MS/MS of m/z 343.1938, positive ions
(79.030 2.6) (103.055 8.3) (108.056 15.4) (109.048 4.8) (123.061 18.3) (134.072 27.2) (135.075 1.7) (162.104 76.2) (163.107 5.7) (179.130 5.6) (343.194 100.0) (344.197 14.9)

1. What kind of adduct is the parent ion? [M+H]+
2. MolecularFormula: C19H23FN4O
3. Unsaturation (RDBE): 10
4. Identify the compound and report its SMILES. CC(CC(=O)NC1CCCN(c2ncccn2)C1)c1cccc(F)c1
5. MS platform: Bruker timsTOF Pro 2
6. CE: 20/40/60 eV combined
7. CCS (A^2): 171.3
